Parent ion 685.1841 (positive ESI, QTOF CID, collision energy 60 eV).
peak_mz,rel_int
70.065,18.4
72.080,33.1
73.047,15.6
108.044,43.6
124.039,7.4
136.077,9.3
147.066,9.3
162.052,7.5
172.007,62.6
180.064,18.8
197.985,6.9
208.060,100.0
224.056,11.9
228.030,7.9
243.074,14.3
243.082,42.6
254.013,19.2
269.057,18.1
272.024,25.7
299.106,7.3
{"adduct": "[2M+H]+", "formula": "C14H18N2O6S", "diagnostic_ions": "70.065 = pyrrolinium (proline/pyrrolidine immonium)", "rdbe": "7", "smiles": "CC(C(=O)O)C(=O)Nc1cc(S(=O)(=O)N2CCCC2)ccc1O"}
